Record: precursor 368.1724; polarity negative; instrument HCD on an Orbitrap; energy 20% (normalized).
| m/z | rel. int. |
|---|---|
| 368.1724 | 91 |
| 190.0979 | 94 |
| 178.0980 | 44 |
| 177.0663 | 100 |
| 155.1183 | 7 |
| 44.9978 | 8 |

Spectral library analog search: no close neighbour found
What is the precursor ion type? [M-H]-
Which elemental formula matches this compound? C19H23N5O3
Proposed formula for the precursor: C19H22N5O3-
What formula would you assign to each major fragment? 190.0979 C10H12N3O-, 178.0980 C9H12N3O-, 177.0663 C9H9N2O2-
Groups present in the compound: amide; pyridine; pyrrolidine
Identify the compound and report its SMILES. Cn1c(C2C(C3CC3)CCN2C(=O)c2cnc3c(c2)CCOC3)n[nH]c1=O
